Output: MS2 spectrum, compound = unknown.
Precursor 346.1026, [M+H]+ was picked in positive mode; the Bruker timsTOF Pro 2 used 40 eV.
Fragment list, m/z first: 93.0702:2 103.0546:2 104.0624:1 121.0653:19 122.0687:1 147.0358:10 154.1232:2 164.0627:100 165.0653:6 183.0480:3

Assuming [M+H]+, what neutral mass results? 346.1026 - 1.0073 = 345.0953 Da.
Searched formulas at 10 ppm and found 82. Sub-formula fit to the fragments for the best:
C10H16FN9S2 -0.3 ppm, 99%
C10H16N7O5P +0.8 ppm, 100%
C14H17F2N3O3S -1.6 ppm, 100%
C17H16FN3O2S +1.7 ppm, 99%
C14H15ClF3N5 -4.3 ppm, 99%
Both C17H16FN3O2S and C10H16N7O5P annotate the same product ions, yet the formula is C17H16FN3O2S (+1.7 ppm, RDBE 11).
Top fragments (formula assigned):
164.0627 C8H7FN3+, loss of C9H10O2S
147.0358 C8H4FN2+, loss of C9H13NO2S
Fragment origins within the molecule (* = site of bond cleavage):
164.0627 *Nc1ncnc2c(F)cccc12
147.0358 *c1ncnc2c(F)cccc12
Compound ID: 8-fluoro-N-[1-(4-methanesulfonylphenyl)ethyl]quinazolin-4-amine; molecular formula C17H16FN3O2S; SMILES CC(Nc1ncnc2c(F)cccc12)c1ccc(S(C)(=O)=O)cc1
